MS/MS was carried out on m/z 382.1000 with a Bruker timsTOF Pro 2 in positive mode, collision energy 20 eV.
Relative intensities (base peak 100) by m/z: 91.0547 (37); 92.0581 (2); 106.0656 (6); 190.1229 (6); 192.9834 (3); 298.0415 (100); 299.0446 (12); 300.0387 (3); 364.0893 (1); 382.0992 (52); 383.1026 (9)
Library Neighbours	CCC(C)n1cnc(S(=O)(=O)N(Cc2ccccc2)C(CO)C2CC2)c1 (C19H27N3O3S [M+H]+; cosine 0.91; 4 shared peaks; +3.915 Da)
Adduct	[M+H]+
Formula	C17H20ClN3O3S
Smiles	Nc1ncc(Cl)cc1S(=O)(=O)N(Cc1ccccc1)C(CO)C1CC1
